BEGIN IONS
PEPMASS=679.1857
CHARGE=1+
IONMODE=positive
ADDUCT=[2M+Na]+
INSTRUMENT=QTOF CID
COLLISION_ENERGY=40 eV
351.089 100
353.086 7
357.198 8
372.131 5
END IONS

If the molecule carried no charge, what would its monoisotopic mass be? 328.0994
What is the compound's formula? C16H16N4O2S
